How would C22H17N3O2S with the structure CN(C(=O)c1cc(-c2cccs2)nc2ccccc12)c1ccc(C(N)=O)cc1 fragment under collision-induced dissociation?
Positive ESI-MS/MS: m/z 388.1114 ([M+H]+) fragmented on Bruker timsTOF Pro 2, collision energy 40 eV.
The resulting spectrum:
Mz 149.0711 Int 31 <C8H9N2O+> | Mz 210.0375 Int 322 <C13H8NS+> | Mz 211.0449 Int 393 <C13H9NS+> | Mz 213.0445 Int 31 | Mz 236.0404 Int 34 <C14H8N2S+> | Mz 238.0323 Int 310 <C14H8NOS+> | Mz 240.0297 Int 22 | Mz 251.0642 Int 1000 <C15H11N2S+> | Mz 253.0624 Int 67 | Mz 371.0858 Int 49 <C22H15N2O2S+> | Mz 388.1123 Int 30 <C22H18N3O2S+>.
